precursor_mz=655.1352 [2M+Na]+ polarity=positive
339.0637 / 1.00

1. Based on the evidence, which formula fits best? C14H18Cl2N2O2
2. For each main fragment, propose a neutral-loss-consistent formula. 339.0637 C14H18Cl2N2NaO2+
3. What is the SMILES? COc1cc(Cl)c(Cl)cc1C(=O)NC1CC(N(C)C)C1
4. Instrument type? Bruker timsTOF Pro 2
5. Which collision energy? 20/40/60 eV combined
6. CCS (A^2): 230.1
